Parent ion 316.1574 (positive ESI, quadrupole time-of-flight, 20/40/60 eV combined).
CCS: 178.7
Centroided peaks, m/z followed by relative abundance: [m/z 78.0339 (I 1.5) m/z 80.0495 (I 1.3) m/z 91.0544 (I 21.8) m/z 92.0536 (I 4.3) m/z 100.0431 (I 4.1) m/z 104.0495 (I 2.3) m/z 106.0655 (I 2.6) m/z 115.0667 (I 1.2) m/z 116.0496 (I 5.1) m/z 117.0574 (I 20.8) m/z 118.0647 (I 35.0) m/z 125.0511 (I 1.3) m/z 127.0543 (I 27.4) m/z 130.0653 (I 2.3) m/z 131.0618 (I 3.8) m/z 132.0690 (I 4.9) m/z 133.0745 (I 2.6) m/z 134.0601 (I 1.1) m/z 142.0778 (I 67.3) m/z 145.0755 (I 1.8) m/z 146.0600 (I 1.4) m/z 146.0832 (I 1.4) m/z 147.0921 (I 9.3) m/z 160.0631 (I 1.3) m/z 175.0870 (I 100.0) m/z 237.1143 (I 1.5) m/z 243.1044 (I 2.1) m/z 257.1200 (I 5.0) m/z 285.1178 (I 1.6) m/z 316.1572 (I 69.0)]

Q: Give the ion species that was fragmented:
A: [M+H]+
Q: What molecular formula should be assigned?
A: C16H18FN5O
Q: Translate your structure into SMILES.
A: CCc1ncnc(NC2CC(=O)N(C)C2c2cccnc2)c1F
